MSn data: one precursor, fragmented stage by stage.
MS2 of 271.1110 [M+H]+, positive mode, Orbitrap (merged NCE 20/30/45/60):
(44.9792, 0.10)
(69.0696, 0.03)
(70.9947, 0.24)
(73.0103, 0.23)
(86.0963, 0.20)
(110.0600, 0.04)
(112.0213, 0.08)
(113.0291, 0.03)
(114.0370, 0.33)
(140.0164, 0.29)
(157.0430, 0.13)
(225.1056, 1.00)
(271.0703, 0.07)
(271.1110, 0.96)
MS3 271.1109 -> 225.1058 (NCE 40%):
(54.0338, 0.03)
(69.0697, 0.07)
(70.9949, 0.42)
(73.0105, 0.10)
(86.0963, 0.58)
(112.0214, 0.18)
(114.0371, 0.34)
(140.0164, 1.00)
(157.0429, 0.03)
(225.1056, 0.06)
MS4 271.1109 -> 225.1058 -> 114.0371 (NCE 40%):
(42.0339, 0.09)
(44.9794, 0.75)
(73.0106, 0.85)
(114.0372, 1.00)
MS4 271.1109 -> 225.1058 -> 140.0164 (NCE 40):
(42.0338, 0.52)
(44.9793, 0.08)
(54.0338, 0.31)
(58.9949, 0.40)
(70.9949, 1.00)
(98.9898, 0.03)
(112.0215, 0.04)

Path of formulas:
C12H19N2O3S+ -(CH2O2)-> C11H17N2OS+ -(C6H9NO)-> C5H8NS+
C12H19N2O3S+ -(CH2O2)-> C11H17N2OS+ -(C5H11N)-> C6H6NOS+
So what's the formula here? C12H18N2O3S
Annotation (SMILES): Cc1nc(C)c(C(=O)NC(C)(C(=O)O)C(C)C)s1
Chemical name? 2-[(2,4-dimethyl-1,3-thiazol-5-yl)formamido]-2,3-dimethylbutanoic acid
